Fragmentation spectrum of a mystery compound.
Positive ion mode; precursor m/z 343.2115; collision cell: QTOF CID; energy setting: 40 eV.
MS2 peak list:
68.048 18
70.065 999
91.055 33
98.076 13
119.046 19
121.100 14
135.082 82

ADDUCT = [M+H]+
FORMULA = C19H26N4O2
GROUPS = methoxy, urea, benzene ring, pyrrolidine, pyrazole
SMILES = COc1ccc(CNC(=O)N2CCCC2c2c(C)n[nH]c2C)cc1C
